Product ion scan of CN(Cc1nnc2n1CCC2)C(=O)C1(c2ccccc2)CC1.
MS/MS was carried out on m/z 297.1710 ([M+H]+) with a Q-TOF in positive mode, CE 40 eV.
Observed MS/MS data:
```
* 91.054|0.10 C7H7+
* 115.055|0.26 C9H7+
* 117.070|1.00 C9H9+
* 122.072|0.04 C6H8N3+
```
